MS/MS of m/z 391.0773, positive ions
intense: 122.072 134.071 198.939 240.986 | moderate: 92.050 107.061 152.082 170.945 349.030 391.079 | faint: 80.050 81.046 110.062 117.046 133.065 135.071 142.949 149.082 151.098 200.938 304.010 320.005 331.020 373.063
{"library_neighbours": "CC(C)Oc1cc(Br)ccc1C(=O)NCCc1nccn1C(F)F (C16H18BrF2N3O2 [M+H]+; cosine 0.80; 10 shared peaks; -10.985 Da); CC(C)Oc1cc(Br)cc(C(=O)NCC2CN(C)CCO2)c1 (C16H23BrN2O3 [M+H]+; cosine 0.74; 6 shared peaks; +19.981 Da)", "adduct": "[M+H]+", "formula": "C17H19BrN4O2", "fragments": "349.030 C14H14BrN4O2+; 240.986 C10H10BrO2+; 198.939 C7H4BrO2+; 170.945 C6H4BrO+; 149.082 C7H9N4+; 134.071 C7H8N3+; 122.072 C6H8N3+; 107.061 C6H7N2+", "smiles": "CC(C)Oc1cc(Br)cc(C(=O)N2CCc3nc(N)ncc3C2)c1", "instrument": "Bruker timsTOF Pro 2", "collision_energy": "40 eV", "ccs": "199.0"}
